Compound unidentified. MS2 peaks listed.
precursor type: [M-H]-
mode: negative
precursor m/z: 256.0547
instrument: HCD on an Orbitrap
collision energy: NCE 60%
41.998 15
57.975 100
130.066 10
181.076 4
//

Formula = C13H11N3OS
Smiles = CC1=Nc2ccccc2C1=Cc1[nH]c(=S)[nH]c1O
Name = PKG drug G1
